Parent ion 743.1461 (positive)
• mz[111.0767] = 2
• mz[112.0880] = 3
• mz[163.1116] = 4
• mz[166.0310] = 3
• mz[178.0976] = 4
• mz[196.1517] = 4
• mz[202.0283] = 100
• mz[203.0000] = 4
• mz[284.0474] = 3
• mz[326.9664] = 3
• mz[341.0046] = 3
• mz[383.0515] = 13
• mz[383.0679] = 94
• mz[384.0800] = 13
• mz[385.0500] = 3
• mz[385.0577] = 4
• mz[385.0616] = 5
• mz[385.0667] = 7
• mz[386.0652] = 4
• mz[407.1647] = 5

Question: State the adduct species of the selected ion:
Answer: [2M+Na]+
Question: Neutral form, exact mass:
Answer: 360.0789
Question: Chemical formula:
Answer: C17H14ClFN4O2
Question: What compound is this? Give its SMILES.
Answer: Cn1c(NC(=O)CNC(=O)c2ccccc2F)nc2cc(Cl)ccc21
Question: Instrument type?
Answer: Bruker timsTOF Pro 2
Question: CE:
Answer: 60 eV
Question: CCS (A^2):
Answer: 252.5
